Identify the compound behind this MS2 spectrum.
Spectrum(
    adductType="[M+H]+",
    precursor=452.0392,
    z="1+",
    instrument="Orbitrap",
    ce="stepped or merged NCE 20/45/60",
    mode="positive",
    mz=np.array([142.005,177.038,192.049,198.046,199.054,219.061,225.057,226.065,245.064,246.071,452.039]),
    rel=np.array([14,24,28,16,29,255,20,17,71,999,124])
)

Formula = C18H12ClF2N5O3S
Rdbe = 14
Class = Pyridines and derivatives / Pyridinesulfonamides
Groups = methoxy, aniline nitrogen, sulfonamide, benzene ring, pyridine, pyrimidine, aryl fluoride
Smiles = COc1ncc(Cl)cc1S(=O)(=O)Nc1ccc(F)c(C#Cc2cnc(N)nc2)c1F
Name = GCN2iB
